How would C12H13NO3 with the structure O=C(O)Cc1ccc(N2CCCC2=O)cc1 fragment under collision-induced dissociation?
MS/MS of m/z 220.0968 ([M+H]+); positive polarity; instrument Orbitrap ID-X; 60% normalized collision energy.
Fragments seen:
106.065 100 C7H8N+
69.033 65 C4H5O+
174.091 45 C11H12NO+
131.085 18 C10H11+
41.038 15 C3H5+
119.073 14 C8H9N+
91.054 14 C7H7+
118.065 12 C8H8N+
146.096 12 C10H12N+
120.081 6 C8H10N+
144.081 6 C10H10N+
129.070 5 C10H9+
79.054 4 C6H7+
131.073 3 C9H9N+
130.065 3 C9H8N+
132.081 3 C9H10N+
116.062 2 C9H8+
105.070 2
145.089 2 C10H11N+
